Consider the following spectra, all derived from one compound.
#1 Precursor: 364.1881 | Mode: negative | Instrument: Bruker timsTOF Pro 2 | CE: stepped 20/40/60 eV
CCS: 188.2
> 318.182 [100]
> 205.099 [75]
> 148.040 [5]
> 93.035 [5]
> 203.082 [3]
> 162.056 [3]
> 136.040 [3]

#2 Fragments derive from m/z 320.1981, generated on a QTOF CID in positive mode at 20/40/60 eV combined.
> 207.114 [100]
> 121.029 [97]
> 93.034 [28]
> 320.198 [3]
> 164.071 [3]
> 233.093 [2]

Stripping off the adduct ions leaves 319.1899 from 364.1881 as [M+HCOO]-; 319.1908 from 320.1981 as [M+H]+.
MolecularFormula: C17H25N3O3
Peak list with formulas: from the [M+H]+ precursor, 207.114 C11H15N2O2+; 121.029 C7H5O2+; 93.034 C6H5O+
SMILES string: C1CN(C(=O)c2cccc(O)c2)CCN1C(=O)NCC(C)(C)C
